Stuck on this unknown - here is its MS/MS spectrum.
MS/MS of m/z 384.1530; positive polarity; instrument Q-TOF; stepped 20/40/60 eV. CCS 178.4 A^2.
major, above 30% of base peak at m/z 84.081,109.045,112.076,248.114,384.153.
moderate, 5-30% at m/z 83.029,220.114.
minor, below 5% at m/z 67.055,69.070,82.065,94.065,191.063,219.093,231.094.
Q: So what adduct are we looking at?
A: [M+H]+
Q: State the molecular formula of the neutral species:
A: C21H19F2N3O2
Q: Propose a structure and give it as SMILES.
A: O=C(Cc1ccccc1F)N1CCCC(c2nc(-c3ccc(F)cc3)no2)C1
